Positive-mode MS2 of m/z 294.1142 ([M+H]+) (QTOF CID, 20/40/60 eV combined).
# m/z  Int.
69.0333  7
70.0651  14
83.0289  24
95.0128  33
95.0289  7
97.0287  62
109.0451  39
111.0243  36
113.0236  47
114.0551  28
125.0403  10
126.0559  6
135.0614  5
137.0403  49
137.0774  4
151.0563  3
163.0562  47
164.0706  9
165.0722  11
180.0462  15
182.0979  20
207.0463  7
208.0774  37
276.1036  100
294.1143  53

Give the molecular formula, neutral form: C15H16FNO4. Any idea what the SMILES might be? O=C(O)C1(C(=O)N2CCC(Oc3ccc(F)cc3)C2)CC1.
